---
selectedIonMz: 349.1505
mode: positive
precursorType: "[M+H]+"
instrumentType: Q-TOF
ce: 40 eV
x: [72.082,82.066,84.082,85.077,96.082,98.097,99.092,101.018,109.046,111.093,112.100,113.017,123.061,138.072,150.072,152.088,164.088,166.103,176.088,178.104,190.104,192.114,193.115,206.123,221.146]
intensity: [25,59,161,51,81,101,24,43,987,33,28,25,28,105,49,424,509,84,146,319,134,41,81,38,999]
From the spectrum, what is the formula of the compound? C17H21FN4OS
Propose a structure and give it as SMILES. O=C(CN1CCCN(Cc2ccccc2F)CC1)Nc1nccs1
Any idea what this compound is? 2-{4-[(2-fluorophenyl)methyl]-1,4-diazepan-1-yl}-N-(1,3-thiazol-2-yl)acetamide
